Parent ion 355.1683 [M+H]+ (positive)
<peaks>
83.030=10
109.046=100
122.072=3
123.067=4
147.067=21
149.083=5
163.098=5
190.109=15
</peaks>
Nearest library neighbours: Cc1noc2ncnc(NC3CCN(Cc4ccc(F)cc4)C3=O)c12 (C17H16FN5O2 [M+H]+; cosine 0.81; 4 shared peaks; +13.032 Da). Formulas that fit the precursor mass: C16H28ClFO5 (+0.3 ppm), C18H19FN6O (+1.7 ppm), C23H21F3 (+4.2 ppm); 61 CHNOPSFCl formulas within 10 ppm. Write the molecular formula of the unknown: C18H19FN6O. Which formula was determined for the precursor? C18H20FN6O+. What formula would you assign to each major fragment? 109.046 C7H6F+. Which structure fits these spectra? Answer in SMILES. Cc1nc(NC2CCN(Cc3ccc(F)cc3)C2=O)c2cnn(C)c2n1. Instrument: Bruker timsTOF Pro 2. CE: 60 eV. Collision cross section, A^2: 187.6.
